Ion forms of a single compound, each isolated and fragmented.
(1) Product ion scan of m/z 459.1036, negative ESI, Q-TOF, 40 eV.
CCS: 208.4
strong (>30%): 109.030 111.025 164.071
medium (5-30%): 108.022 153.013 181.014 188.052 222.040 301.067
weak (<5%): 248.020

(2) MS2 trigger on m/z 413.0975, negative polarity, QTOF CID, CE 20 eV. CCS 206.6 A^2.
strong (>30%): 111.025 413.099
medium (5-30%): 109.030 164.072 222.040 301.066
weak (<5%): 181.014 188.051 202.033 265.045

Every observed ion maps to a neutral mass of 414.1054 from 459.1036 as [M+HCOO]-; 414.1048 from 413.0975 as [M-H]-.
formula	C21H19FN2O4S
fragments	from the [M+HCOO]- precursor, 222.040 C11H9FNOS-; 164.071 C9H10NO2-; 153.013 C6H5N2OS-; 111.025 C6H4FO-; 109.030 C6H5O2-
smiles	O=C(Cc1csc(COc2ccc(F)cc2)n1)NCC1COc2ccccc2O1
